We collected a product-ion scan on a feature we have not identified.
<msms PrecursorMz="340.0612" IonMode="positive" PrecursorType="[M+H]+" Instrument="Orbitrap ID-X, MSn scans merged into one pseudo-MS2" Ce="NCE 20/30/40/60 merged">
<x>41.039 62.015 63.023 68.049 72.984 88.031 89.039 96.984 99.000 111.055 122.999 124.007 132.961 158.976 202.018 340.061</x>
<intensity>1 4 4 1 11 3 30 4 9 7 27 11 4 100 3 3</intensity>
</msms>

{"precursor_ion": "C15H16Cl2N3O2+", "formula": "C15H15Cl2N3O2", "smiles": "CCN(Cc1ccc(Cl)c(Cl)c1)C(=O)c1ccnc(OC)n1"}
